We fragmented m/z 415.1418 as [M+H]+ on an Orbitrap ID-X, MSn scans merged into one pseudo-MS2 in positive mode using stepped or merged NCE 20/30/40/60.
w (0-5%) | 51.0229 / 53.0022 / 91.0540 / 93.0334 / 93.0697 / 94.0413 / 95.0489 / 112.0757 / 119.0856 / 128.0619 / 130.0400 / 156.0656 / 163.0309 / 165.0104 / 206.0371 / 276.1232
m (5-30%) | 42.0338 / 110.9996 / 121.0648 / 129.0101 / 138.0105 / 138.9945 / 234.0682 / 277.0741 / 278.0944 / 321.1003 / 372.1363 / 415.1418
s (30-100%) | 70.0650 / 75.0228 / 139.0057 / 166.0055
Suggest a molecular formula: C22H23ClN2O4
Sum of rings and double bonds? 12
SMILES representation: C1(C)=C(C(=O)OCCOc2ccccc2)C(c2ccc(Cl)cc2)NC(=O)N1CC
